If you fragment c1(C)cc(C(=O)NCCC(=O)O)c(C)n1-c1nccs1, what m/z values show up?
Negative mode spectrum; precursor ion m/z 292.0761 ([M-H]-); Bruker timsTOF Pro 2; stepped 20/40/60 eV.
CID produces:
(83.990,4) C3H2NS-, (119.060,3) C7H7N2-, (177.050,9) C9H9N2S-, (186.067,17), (220.055,100) C10H10N3OS-, (292.076,84) C13H14N3O3S-
CCS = 185.4
